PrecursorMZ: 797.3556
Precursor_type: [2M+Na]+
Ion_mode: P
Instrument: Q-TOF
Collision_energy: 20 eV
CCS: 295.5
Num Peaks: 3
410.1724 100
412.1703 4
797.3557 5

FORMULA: C20H26ClN5O
PRECURSOR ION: C40H52Cl2N10NaO2+
